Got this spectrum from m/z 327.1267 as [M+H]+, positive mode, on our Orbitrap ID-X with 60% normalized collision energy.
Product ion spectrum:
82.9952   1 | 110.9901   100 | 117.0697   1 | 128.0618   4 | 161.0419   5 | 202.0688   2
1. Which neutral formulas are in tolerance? C17H18N4OS (-2.2 ppm), C11H17F3N4O4 (-2.3 ppm), C18H24Cl2O (-3.1 ppm), C8H17F2N8O2P (+4.3 ppm); 26 CHNOPSFCl formulas within 5 ppm
2. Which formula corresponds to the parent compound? C17H18N4OS
3. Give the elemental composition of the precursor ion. C17H19N4OS+
4. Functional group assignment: amide, pyridine, pyrrolidine, thiophene, imidazole
5. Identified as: 3-{3-ETHYL-3H-IMIDAZO[4,5-B]PYRIDIN-2-YL}-1-(THIOPHENE-3-CARBONYL)PYRROLIDINE
6. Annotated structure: CCn1c(C2CCN(C(=O)c3ccsc3)C2)nc2cccnc21
